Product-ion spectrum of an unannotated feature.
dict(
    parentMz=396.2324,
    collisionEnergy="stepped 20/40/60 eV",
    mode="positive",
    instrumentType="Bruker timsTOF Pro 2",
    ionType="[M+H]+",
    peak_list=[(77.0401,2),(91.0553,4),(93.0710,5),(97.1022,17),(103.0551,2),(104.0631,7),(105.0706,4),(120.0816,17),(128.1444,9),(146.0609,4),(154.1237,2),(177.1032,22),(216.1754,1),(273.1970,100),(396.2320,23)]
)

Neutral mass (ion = [M+H]+): 396.2324 - 1.0073 = 395.2251 Da.
Elemental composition C20H33N3O3S (+2.2 ppm, RDBE 6), picked from 47 formulas within 10 ppm.
Fragment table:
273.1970 C17H25N2O+, loss of C3H9NO2S
177.1032 C10H13N2O+, loss of C10H21NO2S
128.1444 C8H18N+, loss of C12H16N2O3S
120.0816 C8H10N+, loss of C12H24N2O3S
105.0706 C8H9+, loss of C12H25N3O3S
104.0631 C8H8+, loss of C12H26N3O3S
97.1022 C7H13+, loss of C13H21N3O3S
93.0710 C7H9+, loss of C13H25N3O3S
91.0553 C7H7+, loss of C13H27N3O3S; benzyl/tropylium
Fragment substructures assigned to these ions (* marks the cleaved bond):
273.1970 *Cc1ccc(CNC(=O)N(C)C2CCC(C)CC2)cc1
177.1032 *Cc1ccc(CNC(=O)N(*)C)cc1
128.1444 *N(C)C1CCC(C)CC1
120.0816 *Cc1ccc(CN*)cc1
ID: CC1CCC(N(C)C(=O)NCc2ccc(CS(=O)(=O)NC(C)C)cc2)CC1  FORMULA: C20H33N3O3S
